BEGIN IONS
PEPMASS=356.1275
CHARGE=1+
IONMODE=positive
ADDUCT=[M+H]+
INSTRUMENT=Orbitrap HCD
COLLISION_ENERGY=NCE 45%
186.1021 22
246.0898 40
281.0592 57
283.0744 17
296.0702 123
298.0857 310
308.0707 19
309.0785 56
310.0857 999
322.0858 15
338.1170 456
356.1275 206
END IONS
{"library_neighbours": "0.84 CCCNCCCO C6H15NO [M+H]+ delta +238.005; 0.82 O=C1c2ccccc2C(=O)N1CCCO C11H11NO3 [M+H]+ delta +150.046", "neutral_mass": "355.1200", "candidate_formulas": "C18H18ClN5O (+0.7 ppm), C21H19F2NS (-1.1 ppm), C16H22NO6P (+4.9 ppm); 41 CHNOPSFCl formulas within 5 ppm", "formula": "C18H18ClN5O", "smiles": "OCCCNc1cc(-c2ccnc(Nc3cccc(Cl)c3)n2)ccn1"}
